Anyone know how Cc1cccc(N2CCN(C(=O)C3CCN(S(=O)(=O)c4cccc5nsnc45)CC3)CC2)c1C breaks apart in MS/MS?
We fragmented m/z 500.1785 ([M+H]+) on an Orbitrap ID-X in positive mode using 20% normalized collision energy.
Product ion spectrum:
(191.1542 31) <C12H19N2+>
(227.9896 3) <C7H6N3O2S2+>
(282.0367 18) <C11H12N3O2S2+>
(310.0316 13) <C12H12N3O3S2+>
(457.1357 2) <C22H25N4O3S2+>
(500.1779 100) <C24H30N5O3S2+>
